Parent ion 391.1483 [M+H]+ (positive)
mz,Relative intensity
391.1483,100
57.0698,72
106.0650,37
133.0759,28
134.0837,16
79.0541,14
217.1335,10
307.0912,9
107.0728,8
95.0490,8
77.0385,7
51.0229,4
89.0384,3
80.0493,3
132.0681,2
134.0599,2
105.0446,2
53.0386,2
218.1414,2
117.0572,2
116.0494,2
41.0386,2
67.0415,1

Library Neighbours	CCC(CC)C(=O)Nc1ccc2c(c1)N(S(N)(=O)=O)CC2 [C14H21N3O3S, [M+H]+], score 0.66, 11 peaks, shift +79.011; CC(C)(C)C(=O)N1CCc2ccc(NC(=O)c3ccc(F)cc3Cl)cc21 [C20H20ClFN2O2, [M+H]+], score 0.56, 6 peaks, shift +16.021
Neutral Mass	390.1413
Formula	C20H23FN2O3S
Smiles	O=C(N1CCc2ccc(NS(=O)(=O)c3ccc(F)cc3C)cc21)C(C)(C)C
Instrument	Orbitrap ID-X, MSn scans merged into one pseudo-MS2
Collision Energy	NCE 20/40/45/60 merged
